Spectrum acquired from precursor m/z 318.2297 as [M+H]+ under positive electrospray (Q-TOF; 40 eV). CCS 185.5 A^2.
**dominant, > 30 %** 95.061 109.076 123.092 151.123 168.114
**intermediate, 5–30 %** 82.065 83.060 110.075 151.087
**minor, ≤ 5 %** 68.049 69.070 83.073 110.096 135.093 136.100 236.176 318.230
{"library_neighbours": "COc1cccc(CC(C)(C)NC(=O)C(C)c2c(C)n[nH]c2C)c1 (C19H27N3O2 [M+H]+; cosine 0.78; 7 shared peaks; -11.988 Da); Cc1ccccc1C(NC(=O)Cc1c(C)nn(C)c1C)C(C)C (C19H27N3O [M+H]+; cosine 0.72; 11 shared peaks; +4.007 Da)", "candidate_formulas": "C17H27N5O (+2.7 ppm), C16H32ClN3O (-3.0 ppm), C16H31NO5 (+6.9 ppm); 8 CHNOPSFCl formulas within 10 ppm", "formula": "C17H27N5O", "fragments": "168.114 C8H14N3O+; 151.123 C9H15N2+; 151.087 C8H11N2O+; 123.092 C7H11N2+; 109.076 C6H9N2+; 95.061 C5H7N2+; 83.060 C4H7N2+; 82.065 C5H8N+", "smiles": "O=C(Cc1c(C)nn(C)c1C)NC(c1cnn(C)c1)C(C)(C)C"}
